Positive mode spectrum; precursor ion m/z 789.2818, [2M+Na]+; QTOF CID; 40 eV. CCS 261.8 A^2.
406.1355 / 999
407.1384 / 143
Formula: C18H20F3N3O3
